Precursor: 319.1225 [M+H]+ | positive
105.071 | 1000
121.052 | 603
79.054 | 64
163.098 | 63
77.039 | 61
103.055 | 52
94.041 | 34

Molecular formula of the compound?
C15H18N4O2S
Proposed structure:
c1ccc(CS(=O)(=O)Nc2nn(C(C)C)cc2C#N)c(C)c1
Can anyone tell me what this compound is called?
N-[4-cyano-1-(propan-2-yl)-1H-pyrazol-3-yl]-1-(2-methylphenyl)methanesulfonamide
Instrument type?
Bruker timsTOF Pro 2
CE:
40 eV
Collision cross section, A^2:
168.1
